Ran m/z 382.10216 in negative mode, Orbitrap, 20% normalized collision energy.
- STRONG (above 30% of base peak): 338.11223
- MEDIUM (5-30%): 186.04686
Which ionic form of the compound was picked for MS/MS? [M-H]-. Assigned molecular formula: C17H16F3N3O4. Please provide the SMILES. O=C(O)c1cnn(-c2cccc(NC(=O)C3CCCOC3)c2)c1C(F)(F)F.
